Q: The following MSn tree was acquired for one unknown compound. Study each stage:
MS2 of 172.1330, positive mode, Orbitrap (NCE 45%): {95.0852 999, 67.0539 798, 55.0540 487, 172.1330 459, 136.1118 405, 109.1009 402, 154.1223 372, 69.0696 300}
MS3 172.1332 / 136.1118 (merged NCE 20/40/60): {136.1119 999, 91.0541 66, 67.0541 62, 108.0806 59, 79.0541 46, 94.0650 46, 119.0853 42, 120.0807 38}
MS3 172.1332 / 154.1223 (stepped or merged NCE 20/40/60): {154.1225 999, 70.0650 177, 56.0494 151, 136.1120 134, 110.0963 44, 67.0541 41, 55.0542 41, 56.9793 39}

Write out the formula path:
C9H18NO2+, minus H4O2 gives C9H14N+
C9H18NO2+, minus H2O gives C9H16NO+
adduct: [M+H]+
formula: C9H17NO2
smiles: CC1CNCCC1CCC(=O)O
